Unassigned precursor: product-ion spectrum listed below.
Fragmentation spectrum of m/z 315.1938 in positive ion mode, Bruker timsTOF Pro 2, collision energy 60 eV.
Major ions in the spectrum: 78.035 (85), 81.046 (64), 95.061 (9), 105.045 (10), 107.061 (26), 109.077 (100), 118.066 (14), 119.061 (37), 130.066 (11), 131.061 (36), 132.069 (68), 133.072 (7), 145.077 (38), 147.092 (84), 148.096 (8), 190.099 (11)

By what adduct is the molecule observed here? [M+H]+. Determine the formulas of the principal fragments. 147.092 C9H11N2+; 132.069 C8H8N2+; 109.077 C6H9N2+; 81.046 C4H5N2+; 78.035 C5H4N+. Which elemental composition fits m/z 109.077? C6H9N2+. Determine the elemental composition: C16H22N6O. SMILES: O=C(NCCCn1cccn1)NC1CCN(c2ccccn2)C1.
